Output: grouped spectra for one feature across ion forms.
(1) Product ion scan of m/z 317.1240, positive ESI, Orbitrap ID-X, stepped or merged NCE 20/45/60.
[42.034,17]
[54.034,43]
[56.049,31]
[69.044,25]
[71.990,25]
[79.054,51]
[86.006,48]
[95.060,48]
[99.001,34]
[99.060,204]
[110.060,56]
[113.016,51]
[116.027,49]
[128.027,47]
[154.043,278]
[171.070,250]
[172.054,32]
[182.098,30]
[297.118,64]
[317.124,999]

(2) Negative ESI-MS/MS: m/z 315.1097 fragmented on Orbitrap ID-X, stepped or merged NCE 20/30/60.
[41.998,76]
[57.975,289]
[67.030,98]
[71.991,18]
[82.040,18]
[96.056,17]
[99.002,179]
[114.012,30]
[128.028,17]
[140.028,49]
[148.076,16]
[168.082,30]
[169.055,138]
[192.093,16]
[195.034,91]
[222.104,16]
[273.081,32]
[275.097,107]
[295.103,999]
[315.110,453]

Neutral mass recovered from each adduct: 316.1167 from 317.1240 as [M+H]+; 316.1170 from 315.1097 as [M-H]-.
Formula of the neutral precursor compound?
C13H18F2N4OS
Main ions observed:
from the [M-H]- precursor, 295.103 C13H16FN4OS-, 275.097 C13H15N4OS-, 169.055 C6H9N4S-, 99.002 C3H3N2S-, 67.030 C3H3N2-
Predicted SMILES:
O=C(NC1CN(c2nnc(C)s2)C1)C1CCC(F)(F)CC1
Putative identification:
4,4-Difluoro-N-[1-(5-methyl-1,3,4-thiadiazol-2-yl)azetidin-3-yl]cyclohexane-1-carboxamide
